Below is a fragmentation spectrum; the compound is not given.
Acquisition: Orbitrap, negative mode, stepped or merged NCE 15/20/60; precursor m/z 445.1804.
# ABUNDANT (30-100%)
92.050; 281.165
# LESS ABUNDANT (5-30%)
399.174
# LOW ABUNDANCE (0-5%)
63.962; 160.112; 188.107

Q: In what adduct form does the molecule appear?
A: [M+HCOO]-
Q: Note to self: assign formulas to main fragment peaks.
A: 399.174 C22H27N2O3S-; 281.165 C18H21N2O-; 92.050 C6H6N-
Q: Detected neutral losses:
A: CH2O2 (formic acid from the adduct) to 399.174
Q: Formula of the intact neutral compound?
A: C22H28N2O3S
Q: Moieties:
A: urea, benzene ring
Q: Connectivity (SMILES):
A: CC(C)(C)c1ccc(CN(C(=O)Nc2ccccc2)C2CCS(=O)(=O)C2)cc1
